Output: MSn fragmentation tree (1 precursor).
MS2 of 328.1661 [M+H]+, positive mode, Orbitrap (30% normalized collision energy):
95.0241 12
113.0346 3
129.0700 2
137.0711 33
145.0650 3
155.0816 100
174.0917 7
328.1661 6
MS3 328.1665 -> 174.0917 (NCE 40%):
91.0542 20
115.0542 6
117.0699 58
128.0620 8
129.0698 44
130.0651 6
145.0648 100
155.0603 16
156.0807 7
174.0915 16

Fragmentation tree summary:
C18H22N3O3+ -(C7H10N2O2)-> C11H12NO+
{"formula": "C18H21N3O3", "smiles": "C(=O)(O)C1CN(C(=O)c2ccn(C(C)C)n2)CC1c1ccccc1"}
